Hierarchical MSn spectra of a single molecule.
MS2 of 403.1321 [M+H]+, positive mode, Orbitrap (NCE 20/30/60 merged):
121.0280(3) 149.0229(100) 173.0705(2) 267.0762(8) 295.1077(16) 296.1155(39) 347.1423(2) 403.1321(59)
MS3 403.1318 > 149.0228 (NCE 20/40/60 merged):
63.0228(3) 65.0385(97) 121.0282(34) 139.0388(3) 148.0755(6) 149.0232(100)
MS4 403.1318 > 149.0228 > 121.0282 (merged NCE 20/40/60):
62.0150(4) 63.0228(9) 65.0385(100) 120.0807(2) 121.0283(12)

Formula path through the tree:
C20H23N2O5S+ -(C12H18N2O2S)-> C8H5O3+ -(CO)-> C7H5O2+
Question: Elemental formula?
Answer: C20H22N2O5S
Question: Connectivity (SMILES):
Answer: CCCS(=O)(=O)N1CCCc2ccc(NC(=O)c3ccc4c(c3)OCO4)cc21
